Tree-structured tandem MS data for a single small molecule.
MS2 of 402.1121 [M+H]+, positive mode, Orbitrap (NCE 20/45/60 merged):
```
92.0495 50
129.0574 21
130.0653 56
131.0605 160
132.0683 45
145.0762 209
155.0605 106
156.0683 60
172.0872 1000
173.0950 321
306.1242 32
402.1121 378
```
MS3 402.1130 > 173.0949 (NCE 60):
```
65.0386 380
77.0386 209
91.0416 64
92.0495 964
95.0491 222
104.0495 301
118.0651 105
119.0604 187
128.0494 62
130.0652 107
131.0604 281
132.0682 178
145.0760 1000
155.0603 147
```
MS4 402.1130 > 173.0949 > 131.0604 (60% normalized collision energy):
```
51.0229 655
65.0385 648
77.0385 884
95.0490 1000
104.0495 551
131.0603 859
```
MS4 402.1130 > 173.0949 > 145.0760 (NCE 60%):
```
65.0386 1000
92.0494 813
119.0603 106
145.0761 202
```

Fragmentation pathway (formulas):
C19H20N3O5S+ -(C9H9O5S)-> C10H11N3+ -(C2H4N)-> C8H7N2+
C19H20N3O5S+ -(C9H9O5S)-> C10H11N3+ -(CH2N)-> C9H9N2+
Formula	C19H19N3O5S
Smiles	COC(=O)c1ccc(S(=O)(=O)Nc2cc(C)nn2-c2ccccc2)cc1OC
